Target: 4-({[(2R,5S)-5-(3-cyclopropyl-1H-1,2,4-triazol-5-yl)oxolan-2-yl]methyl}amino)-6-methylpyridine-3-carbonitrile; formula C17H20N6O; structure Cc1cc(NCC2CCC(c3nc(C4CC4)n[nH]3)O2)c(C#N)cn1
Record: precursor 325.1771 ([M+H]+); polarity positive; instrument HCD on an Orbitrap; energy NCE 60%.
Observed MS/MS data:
tall, > 30 %	134.071 [C7H8N3+]; 172.087 [C10H10N3+]; 146.071 [C8H8N3+]; 148.087 [C8H10N3+]; 68.049 [C4H6N+]; 174.102 [C10H12N3+]; 150.102 [C8H12N3+]
medium, 5–30 %	81.044; 184.087 [C11H10N3+]; 80.049 [C5H6N+]; 147.079 [C8H9N3+]; 160.087 [C9H10N3+]
